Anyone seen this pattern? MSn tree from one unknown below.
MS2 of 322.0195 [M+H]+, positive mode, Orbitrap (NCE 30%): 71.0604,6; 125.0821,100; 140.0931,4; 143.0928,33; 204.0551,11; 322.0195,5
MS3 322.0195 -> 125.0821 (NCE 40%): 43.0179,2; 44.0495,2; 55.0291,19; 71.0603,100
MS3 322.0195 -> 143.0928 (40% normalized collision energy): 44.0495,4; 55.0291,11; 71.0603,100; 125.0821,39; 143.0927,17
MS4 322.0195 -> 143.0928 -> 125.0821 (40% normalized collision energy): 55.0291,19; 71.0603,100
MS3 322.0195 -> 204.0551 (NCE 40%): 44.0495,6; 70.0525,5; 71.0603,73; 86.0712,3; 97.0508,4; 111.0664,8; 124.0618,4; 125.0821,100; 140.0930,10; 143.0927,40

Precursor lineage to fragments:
C9H13ClN5O2S2+ -(C4H4ClNO2S2)-> C5H9N4+
C9H13ClN5O2S2+ -(C4H3ClS)-> C5H10N5O2S+
Based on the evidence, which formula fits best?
C9H12ClN5O2S2
Please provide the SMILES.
CN(C)c1n[nH]c(CNS(=O)(=O)c2sccc2Cl)n1
